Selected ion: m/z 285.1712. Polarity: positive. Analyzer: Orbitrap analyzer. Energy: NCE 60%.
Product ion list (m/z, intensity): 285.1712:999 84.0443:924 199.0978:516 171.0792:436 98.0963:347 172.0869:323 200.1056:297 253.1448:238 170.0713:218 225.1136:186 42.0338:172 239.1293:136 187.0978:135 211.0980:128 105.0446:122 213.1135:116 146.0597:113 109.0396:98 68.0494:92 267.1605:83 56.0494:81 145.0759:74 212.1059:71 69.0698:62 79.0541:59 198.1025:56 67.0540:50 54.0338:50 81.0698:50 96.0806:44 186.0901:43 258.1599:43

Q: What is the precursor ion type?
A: [M+H]+
Q: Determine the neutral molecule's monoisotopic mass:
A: 284.1637
Q: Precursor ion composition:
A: C16H21N4O+
Q: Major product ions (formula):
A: 199.0978 C11H11N4+; 172.0869 C10H10N3+; 171.0792 C10H9N3+; 98.0963 C6H12N+; 84.0443 C4H6NO+
Q: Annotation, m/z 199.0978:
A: C11H11N4+
Q: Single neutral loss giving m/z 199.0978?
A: C5H10O
Q: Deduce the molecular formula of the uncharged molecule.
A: C16H20N4O
Q: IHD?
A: 9
Q: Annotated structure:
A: c1cncc(-c2nc(C)cc(N3CCC(CO)CC3)n2)c1
